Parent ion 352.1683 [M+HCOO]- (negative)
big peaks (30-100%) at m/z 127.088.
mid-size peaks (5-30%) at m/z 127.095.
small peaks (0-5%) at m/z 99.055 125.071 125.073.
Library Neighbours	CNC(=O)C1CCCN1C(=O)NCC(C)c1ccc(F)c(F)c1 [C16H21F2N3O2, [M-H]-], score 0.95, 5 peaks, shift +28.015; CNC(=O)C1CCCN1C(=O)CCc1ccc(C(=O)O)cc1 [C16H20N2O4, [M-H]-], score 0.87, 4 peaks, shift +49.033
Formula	C16H22FN3O2
Groups	amide; urea; benzene ring; pyrrolidine; aryl fluoride
Smiles	c1cc(F)cc(CCCNC(=O)N2CCCC2C(=O)NC)c1
Instrument	Bruker timsTOF Pro 2
Collision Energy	40 eV
Ccs	184.0
